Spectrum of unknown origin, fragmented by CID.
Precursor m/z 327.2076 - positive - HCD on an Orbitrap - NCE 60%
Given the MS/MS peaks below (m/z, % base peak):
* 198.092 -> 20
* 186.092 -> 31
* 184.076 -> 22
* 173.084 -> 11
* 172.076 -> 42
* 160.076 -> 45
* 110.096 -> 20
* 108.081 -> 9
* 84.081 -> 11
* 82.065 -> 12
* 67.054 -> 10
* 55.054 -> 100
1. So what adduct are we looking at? [M+H]+
2. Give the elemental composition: C20H26N2O2
3. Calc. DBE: 9
4. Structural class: Cinchona alkaloids
5. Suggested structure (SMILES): CCC1CN2CCC1CC2C(O)c1ccnc2ccc(OC)cc12
